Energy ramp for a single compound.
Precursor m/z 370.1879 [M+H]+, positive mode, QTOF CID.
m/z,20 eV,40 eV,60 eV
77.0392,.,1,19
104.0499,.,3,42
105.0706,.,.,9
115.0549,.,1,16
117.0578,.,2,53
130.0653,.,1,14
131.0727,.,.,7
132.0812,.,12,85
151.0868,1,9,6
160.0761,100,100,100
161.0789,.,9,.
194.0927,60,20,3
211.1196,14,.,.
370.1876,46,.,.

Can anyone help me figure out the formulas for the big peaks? 211.1196 C9H15N4O2+; 194.0927 C9H12N3O2+; 160.0761 C10H10NO+; 132.0812 C9H10N+; 130.0653 C9H8N+; 117.0578 C8H7N+; 115.0549 C9H7+; 104.0499 C7H6N+
Formula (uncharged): C19H23N5O3
Deduced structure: Cc1noc(C2CCN(C(=O)NC3CC(=O)N(c4ccccc4)C3)CC2)n1
